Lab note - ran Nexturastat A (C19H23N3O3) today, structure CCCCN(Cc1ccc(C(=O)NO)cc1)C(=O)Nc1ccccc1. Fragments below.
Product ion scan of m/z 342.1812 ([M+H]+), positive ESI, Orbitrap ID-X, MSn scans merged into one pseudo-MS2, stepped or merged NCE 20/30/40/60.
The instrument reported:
132.0441 / 1.00 "C8H6NO+"
150.0549 / 0.59 "C8H8NO2+"
118.0411 / 0.52 "C8H6O+"
90.0460 / 0.38 "C7H6+"
77.0382 / 0.25 "C6H5+"
51.0227 / 0.23 "C4H3+"
89.0382 / 0.20 "C7H5+"
95.0488 / 0.16 "C6H7O+"
104.0491 / 0.15 "C7H6N+"
342.1809 / 0.15 "C19H24N3O3+"
63.0226 / 0.10
78.0335 / 0.06 "C5H4N+"
